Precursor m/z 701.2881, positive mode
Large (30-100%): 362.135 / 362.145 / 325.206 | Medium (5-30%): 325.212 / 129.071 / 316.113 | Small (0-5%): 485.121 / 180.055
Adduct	[2M+Na]+
Neutral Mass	339.1482
Formula	C17H22FNO5
Smiles	COCC1(C(=O)O)CCN(C(=O)C(C)Oc2cccc(F)c2)CC1
Instrument	Bruker timsTOF Pro 2
Collision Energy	60 eV
Ccs	246.2
